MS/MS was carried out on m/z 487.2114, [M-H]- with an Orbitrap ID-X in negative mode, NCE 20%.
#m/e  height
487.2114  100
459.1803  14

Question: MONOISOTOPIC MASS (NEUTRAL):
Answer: 488.2206
Question: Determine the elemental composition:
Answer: C23H32N6O4S
Question: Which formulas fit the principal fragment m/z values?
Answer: 459.1803 C21H27N6O4S-
Question: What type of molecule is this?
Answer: Benzenoids > Benzene and substituted derivatives > Benzenesulfonamides
Question: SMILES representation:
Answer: n1c(-c2cc(S(=O)(=O)N3CCN(CC)CC3)ccc2OCC)[nH]n2c(CCC)nc(C)c2c1=O
